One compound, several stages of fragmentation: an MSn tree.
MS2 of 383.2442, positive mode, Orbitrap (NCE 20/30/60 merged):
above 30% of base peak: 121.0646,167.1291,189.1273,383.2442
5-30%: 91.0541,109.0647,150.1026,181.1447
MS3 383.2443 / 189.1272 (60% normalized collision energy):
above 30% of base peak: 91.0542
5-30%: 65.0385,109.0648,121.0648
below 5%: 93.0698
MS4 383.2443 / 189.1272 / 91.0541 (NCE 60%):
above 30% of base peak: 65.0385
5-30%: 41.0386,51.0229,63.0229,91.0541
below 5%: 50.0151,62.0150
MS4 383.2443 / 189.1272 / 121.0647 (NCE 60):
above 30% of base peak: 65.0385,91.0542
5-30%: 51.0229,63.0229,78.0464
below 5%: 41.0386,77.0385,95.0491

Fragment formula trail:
C22H31N4O2+, minus C9H14N4O gives C13H17O+, minus C6H10O gives C7H7+
C22H31N4O2+, minus C9H14N4O gives C13H17O+, minus C5H8 gives C8H9O+
Adduct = [M+H]+
Formula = C22H30N4O2
Smiles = C1CCc2nnc(CNC(=O)C3(c4ccccc4OC)CCCCC3)n2CC1
